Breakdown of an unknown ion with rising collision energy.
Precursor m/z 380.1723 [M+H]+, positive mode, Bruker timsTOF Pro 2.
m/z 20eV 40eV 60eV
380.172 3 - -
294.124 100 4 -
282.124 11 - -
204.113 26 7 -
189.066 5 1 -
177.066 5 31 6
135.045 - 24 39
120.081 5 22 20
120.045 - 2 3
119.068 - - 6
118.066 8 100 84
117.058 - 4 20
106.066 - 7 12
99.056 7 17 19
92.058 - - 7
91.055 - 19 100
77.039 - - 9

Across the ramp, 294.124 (C17H16N3O2+) is the base peak at the low end and 91.055 (C7H7+) at the high end.
- Formula: C20H21N5O3
- Write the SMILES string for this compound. n1nc(CNc2ccccc2CN2CCNC2=O)oc1-c1ccccc1OC
- Library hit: 1-{[2-({[5-(2-methoxyphenyl)-1,3,4-oxadiazol-2-yl]methyl}amino)phenyl]methyl}imidazolidin-2-one
